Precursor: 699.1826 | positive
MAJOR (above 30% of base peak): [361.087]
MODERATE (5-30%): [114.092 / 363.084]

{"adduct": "[2M+Na]+", "formula": "C15H19ClN4OS", "fragments": "114.092 C6H12NO+", "smiles": "CN(C)C(=O)CCCSc1nnc(-c2cccc(Cl)c2)n1C", "instrument": "Bruker timsTOF Pro 2", "collision_energy": "stepped 20/40/60 eV", "ccs": "250.6"}
